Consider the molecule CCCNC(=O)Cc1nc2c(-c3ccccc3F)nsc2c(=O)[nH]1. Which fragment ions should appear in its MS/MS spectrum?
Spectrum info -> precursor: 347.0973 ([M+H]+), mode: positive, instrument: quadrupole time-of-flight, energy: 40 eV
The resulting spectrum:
191.008 7
201.013 19
203.008 5
205.024 8
217.024 5
219.003 45
219.039 5
221.018 9
230.019 39
231.003 100
232.035 5
233.019 8
245.018 12
260.030 93
262.046 30
267.034 8
278.039 5
287.041 89
288.029 47
289.028 5
